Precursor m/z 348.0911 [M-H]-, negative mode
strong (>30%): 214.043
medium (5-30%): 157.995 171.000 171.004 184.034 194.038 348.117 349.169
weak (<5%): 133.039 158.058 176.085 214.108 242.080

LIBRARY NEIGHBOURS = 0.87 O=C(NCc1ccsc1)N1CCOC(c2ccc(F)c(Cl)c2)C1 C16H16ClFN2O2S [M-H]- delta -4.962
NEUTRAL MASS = 349.0993
FORMULA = C17H17ClFN3O2
FRAGMENTS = 194.038 C10H9ClNO-, 184.034 C9H8ClFN-, 171.004 C8H5ClFO-, 133.039 C7H5N2O-
SMILES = O=C(NCc1ccccn1)N1CCOC(c2ccc(F)c(Cl)c2)C1
NAME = 2-(3-chloro-4-fluorophenyl)-N-[(pyridin-2-yl)methyl]morpholine-4-carboxamide
INSTRUMENT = Bruker timsTOF Pro 2
COLLISION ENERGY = 20 eV
CCS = 184.1
